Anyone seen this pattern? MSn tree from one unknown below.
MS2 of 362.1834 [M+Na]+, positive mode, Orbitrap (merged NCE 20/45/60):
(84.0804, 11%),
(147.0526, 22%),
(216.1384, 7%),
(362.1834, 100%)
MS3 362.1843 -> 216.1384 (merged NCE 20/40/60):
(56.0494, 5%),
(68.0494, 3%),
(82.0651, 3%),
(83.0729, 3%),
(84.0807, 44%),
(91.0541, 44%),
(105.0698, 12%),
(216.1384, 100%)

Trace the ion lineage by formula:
C20H25N3NaO2+ -(C6H7N2NaO)-> C14H18NO+
formula: C20H25N3O2
smiles: Cc1cc(C)nc(OC2CCCN(C(=O)CCc3ccccc3)C2)n1
